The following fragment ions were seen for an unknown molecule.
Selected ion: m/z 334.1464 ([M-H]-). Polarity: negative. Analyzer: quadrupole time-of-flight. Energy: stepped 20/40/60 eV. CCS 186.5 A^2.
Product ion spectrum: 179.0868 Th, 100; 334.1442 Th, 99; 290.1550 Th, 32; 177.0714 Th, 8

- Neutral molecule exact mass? 335.1533
- Deduce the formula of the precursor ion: C18H21FNO4-
- Top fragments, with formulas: 290.1550 C17H21FNO2-
- Write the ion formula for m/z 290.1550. C17H21FNO2-
- Neutral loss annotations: CO2 (carbon dioxide) to 290.1550
- Which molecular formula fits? C18H22FNO4
- How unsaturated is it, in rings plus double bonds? 8
- Which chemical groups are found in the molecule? carboxylic acid, amide, benzene ring, piperidine, aryl fluoride
- Putative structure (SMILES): C1CCC(C(=O)O)CN1C(=O)C1(c2cccc(F)c2)CCOCC1
